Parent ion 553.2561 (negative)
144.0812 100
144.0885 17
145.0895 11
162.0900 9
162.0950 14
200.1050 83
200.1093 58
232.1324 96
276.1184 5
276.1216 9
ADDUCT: [2M-H]-
NEUTRAL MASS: 277.1314
FORMULA: C15H19NO4
PRECURSOR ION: C30H37N2O8-
FRAGMENTS: 232.1324 C14H18NO2-; 200.1093 C13H14NO-; 144.0812 C10H10N-
SMILES: COc1ccccc1C1(CNC(=O)C(C)C(=O)O)CC1
INSTRUMENT: Bruker timsTOF Pro 2
COLLISION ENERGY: 40 eV
CCS: 228.9
